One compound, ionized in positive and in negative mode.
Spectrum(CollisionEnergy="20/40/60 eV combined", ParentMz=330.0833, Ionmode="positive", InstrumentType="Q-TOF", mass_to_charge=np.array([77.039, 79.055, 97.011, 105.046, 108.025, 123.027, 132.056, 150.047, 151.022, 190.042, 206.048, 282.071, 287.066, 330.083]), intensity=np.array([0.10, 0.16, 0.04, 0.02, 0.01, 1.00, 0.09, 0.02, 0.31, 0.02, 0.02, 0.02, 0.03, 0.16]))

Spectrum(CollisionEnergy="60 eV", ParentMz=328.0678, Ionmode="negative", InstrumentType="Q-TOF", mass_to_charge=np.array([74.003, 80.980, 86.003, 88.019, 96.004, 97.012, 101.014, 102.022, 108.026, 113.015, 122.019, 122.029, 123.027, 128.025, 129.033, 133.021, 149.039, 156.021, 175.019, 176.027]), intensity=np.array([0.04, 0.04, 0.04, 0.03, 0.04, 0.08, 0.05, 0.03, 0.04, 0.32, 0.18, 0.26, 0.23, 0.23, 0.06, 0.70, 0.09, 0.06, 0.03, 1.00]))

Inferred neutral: 329.0760 from 330.0833 as [M+H]+, 329.0751 from 328.0678 as [M-H]-
formula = C15H12FN5OS
fragments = from the [M+H]+ precursor, 151.022 C8H7OS+
smiles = c1(C(=O)Nc2cc(-n3cnnn3)ccc2F)sccc1C1CC1
